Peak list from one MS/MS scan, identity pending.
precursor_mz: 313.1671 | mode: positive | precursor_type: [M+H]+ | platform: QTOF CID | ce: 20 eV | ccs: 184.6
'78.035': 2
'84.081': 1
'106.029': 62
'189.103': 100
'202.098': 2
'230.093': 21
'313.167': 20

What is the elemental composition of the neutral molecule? C17H20N4O2. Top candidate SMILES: O=C(c1cccnc1)N1CCCCC1c1nnc(C2CCC2)o1. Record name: 3-[2-(5-cyclobutyl-1,3,4-oxadiazol-2-yl)piperidine-1-carbonyl]pyridine.
